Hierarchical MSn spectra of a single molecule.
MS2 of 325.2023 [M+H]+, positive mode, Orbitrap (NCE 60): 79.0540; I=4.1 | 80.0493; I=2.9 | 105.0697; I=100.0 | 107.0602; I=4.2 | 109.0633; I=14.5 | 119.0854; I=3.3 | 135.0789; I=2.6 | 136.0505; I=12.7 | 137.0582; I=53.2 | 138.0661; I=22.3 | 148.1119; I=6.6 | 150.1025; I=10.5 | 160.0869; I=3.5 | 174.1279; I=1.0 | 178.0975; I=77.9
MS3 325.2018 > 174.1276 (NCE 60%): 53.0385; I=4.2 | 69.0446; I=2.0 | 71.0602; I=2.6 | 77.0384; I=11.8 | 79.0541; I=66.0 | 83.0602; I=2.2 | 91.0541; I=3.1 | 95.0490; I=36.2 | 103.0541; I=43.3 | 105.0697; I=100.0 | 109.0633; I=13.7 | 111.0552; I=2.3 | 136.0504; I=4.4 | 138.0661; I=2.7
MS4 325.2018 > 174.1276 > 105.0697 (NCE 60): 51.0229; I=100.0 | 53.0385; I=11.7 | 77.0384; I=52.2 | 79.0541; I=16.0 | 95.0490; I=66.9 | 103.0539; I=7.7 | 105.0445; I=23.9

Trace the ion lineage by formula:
C19H25N4O+ -(C7H9N3O)-> C12H16N+ -(C4H7N)-> C8H9+
Formula: C19H24N4O
Smiles: O=c1c(N2CCN(CCc3ccccc3)CC2)nccn1C1CC1
